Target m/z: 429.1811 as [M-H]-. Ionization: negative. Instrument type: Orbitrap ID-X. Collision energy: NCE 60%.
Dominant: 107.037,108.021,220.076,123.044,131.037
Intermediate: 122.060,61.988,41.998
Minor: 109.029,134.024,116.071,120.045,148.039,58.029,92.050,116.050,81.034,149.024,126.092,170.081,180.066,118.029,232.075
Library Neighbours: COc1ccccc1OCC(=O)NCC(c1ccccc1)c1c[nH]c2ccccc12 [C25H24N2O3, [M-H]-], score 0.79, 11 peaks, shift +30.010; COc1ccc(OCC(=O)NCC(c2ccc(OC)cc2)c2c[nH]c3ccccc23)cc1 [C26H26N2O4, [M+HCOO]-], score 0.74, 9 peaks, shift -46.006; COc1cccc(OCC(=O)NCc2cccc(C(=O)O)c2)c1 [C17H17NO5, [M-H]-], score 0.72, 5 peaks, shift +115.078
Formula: C26H26N2O4
Fragments: 220.076 C15H10NO-; 123.044 C7H7O2-; 108.021 C6H4O2-
Diagnostic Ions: 41.998 = cyanate
Smiles: COc1ccc(C(CNC(=O)COc2ccccc2OC)c2c[nH]c3ccccc23)cc1
